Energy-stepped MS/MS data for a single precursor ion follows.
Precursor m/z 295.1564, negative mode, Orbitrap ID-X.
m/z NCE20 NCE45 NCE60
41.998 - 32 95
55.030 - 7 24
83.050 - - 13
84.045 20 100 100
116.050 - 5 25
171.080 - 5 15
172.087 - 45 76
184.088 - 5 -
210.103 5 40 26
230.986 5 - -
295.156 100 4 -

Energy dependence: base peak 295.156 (C17H19N4O-) at low CE -> 84.045 (C4H6NO-) at high CE.
- By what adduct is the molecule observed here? [M-H]-
- What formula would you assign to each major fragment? 210.103 C13H12N3-, 172.087 C10H10N3-, 171.080 C10H9N3-, 84.045 C4H6NO-, 83.050 C5H7O-, 41.998 CNO-
- State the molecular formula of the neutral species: C17H20N4O
- Deduced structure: O=C(NC1CCc2nnc(Cc3ccccc3)n2C1)C1CC1
